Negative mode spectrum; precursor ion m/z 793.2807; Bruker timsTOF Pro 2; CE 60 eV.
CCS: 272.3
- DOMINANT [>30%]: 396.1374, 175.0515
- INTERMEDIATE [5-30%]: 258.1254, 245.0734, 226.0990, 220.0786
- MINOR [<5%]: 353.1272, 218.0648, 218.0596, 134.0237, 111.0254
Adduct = [2M-H]-
Formula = C21H20FN3O4
Groups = amide; phenol; methoxy; benzene ring; piperidine; aryl fluoride
Smiles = COc1ccccc1-c1nc(C2CCN(C(=O)c3ccc(O)cc3F)CC2)no1
